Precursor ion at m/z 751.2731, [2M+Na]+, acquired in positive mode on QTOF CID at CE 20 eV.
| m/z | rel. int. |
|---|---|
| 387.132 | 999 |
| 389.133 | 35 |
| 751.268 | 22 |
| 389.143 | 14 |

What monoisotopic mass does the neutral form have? 364.1423
Top-ranked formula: C21H20N2O4
Annotated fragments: 387.132 C21H20N2NaO4+
